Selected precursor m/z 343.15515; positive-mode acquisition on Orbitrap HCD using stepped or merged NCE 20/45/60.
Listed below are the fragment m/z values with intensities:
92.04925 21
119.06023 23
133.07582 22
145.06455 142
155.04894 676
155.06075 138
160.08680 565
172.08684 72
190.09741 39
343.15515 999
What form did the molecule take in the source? [M+H]+. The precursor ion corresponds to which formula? C21H19N4O+. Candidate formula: C21H18N4O. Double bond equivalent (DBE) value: 15. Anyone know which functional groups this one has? amide; benzene ring; pyrazole; pyrimidine. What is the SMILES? n1c(C)cc2ncc3c(n12)CCN(C(=O)c1cccc2ccccc12)C3.
